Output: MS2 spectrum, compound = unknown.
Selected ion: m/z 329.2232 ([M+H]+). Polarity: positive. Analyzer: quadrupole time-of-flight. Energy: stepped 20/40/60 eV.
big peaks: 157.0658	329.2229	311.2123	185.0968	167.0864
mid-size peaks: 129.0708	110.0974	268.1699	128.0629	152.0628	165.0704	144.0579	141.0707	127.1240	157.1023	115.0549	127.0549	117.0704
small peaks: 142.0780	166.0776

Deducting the [M+H]+ adduct from the precursor gives 329.2232 - 1.0073 = 328.2159 Da.
For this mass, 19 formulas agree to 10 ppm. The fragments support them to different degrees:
C12H30ClFN6O +1.7 ppm, 59%
C11H30FN6O2P +2.2 ppm, 81%
C20H28N2O2 +2.6 ppm, 98%
C10H26F2N8O2 +3.8 ppm, 72%
Chosen: C20H28N2O2. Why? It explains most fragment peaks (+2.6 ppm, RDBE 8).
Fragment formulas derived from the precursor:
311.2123 C20H27N2O+, loss of water (H2O)
268.1699 C18H22NO+, loss of C2H7NO
185.0968 C13H13O+, loss of C7H16N2O
167.0864 C13H11+, loss of C7H18N2O2
157.0658 C11H9O+, loss of C9H20N2O
152.0628 C12H8+, loss of C8H21N2O2
129.0708 C10H9+, loss of C10H20N2O2
128.0629 C10H8+, loss of C10H21N2O2
110.0974 C7H12N+, loss of C13H17NO2
The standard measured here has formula C20H28N2O2 and structure CN1CCC(O)(CNC(=O)C2CC23CCCc2ccccc23)CC1.
